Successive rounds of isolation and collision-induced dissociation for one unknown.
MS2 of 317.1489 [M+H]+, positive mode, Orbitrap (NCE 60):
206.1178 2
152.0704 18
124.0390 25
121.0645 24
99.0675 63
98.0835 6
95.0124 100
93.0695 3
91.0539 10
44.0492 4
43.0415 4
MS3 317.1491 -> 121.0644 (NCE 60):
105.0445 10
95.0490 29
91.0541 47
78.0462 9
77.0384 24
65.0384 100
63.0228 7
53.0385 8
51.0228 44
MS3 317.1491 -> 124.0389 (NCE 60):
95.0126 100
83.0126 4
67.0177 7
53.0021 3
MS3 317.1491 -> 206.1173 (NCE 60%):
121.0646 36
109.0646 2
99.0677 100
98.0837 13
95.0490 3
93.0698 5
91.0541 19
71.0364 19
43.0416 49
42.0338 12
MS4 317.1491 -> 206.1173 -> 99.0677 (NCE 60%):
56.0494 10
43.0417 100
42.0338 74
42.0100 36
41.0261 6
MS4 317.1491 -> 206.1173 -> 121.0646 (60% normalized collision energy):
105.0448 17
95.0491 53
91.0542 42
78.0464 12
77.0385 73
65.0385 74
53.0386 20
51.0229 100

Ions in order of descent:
C17H21N2O4+ -(C9H12N2O3)-> C8H9O+
C17H21N2O4+ -(C11H15NO2)-> C6H6NO2+
C17H21N2O4+ -(C5H5NO2)-> C12H16NO2+ -(C7H7O)-> C5H9NO+
C17H21N2O4+ -(C5H5NO2)-> C12H16NO2+ -(C4H7NO)-> C8H9O+
formula: C17H20N2O4
name: N-(3-{[2-(2-methylphenoxy)acetyl]amino}propyl)-2-furamide
smiles: N(CCCNC(=O)c1ccco1)C(=O)COc1ccccc1C
